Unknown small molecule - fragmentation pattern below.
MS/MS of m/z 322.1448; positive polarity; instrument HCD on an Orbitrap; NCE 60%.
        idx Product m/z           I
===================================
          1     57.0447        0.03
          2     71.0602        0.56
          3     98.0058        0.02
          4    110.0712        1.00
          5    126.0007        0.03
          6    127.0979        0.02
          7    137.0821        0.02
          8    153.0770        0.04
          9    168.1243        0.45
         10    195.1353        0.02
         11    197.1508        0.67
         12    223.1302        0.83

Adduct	[M+H]+
Neutral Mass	321.1372
Precursor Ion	C13H20N7OS+
Fragments	223.1302 C9H15N6O+; 197.1508 C8H17N6+; 168.1243 C7H14N5+; 126.0007 C5H4NOS+; 57.0447 C2H5N2+
Formula	C13H19N7OS
Rdbe	8
Groups	aniline nitrogen; urea; thiophene
Smiles	CN(C)c1nc(CNC(=O)Nc2cccs2)nc(N(C)C)n1
